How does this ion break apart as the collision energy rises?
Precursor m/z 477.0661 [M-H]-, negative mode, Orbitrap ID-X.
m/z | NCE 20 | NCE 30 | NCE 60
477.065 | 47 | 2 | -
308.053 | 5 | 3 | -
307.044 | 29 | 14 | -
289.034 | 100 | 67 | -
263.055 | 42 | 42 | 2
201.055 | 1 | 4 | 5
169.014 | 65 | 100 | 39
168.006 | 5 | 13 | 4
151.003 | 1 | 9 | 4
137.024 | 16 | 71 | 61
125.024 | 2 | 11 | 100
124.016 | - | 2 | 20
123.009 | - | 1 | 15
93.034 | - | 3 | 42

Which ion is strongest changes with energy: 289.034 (C14H9O7-) at the low end, 125.024 (C6H5O3-) at the high end.
- Write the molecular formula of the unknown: C21H18O13
- Natural-product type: Shikimates and Phenylpropanoids; Phenolic acids (C6-C1)
- Connectivity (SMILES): O=C(O)C1=CC(OC(=O)c2cc(O)c(O)c(O)c2)C(O)C(OC(=O)c2cc(O)c(O)c(O)c2)C1
- Known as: 3,5-Di-O-galloylshikimic acid
- Natural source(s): Castanopsis sieboldii, Castanopsis cuspidata
